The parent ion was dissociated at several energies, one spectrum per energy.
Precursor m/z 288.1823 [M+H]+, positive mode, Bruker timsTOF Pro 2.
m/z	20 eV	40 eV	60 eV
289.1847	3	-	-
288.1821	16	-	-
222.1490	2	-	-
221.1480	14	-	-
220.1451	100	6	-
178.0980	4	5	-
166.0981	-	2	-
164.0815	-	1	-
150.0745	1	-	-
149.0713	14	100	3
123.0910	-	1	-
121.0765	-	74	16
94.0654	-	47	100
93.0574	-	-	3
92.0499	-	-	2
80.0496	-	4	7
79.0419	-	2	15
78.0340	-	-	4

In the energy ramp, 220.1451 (C12H18N3O+) starts as the base peak and 94.0654 (C6H8N+) ends as it.
1. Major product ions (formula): 220.1451 C12H18N3O+, 149.0713 C8H9N2O+, 121.0765 C7H9N2+, 94.0654 C6H8N+, 79.0419 C5H5N+
2. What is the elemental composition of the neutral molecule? C15H21N5O
3. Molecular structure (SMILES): CC(CNC(=O)c1ccnc(N(C)C)c1)Cn1ccnc1
4. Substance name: 2-(dimethylamino)-N-[3-(1H-imidazol-1-yl)-2-methylpropyl]pyridine-4-carboxamide
